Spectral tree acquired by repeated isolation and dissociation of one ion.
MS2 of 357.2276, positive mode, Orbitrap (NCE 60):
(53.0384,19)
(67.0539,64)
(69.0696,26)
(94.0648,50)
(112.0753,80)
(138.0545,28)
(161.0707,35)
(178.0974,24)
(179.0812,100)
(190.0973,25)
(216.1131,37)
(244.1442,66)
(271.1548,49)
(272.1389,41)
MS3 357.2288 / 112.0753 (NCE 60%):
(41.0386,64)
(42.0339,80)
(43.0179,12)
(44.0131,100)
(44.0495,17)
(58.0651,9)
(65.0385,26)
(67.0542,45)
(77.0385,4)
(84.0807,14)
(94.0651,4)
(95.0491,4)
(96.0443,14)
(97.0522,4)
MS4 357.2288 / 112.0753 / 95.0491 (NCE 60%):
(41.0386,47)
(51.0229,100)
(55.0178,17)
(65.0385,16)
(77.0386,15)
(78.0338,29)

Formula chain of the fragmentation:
C20H29N4O2+, minus C14H19N3O gives C6H10NO+, minus H3N gives C6H7O+
- What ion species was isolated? [M+H]+
- Proposed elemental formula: C20H28N4O2
- Translate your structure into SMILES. Cc1nc(N2CCCC(C(=O)NC3CCCC3)C2)c2c(C)c(C)oc2n1
- Name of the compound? N-CYCLOPENTYL-1-{2,5,6-TRIMETHYLFURO[2,3-D]PYRIMIDIN-4-YL}PIPERIDINE-3-CARBOXAMIDE
